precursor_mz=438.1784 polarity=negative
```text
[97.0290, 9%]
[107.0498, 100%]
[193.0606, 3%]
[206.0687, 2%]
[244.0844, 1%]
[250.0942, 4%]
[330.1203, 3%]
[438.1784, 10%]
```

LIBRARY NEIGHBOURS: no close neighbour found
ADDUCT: [M-H]-
NEUTRAL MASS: 439.1856
CANDIDATE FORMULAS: C22H25N5O5 (+0.2 ppm), C18H30FNO10 (+0.7 ppm), C25H30ClN3S (+1.8 ppm), C18H29F3N3O4P (+2.0 ppm), C15H30FN7O3S2 (+4.8 ppm); 75 CHNOPSFCl formulas within 5 ppm
FORMULA: C22H25N5O5
FRAGMENTS: 250.0942 C10H12N5O3-; 107.0498 C7H7O-
SMILES: Cc1ccccc1OCC(O)Cn1c(NCc2ccco2)nc2c1c(=O)n(C)c(=O)n2C
INSTRUMENT: Orbitrap ID-X
COLLISION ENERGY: merged NCE 20/30/60
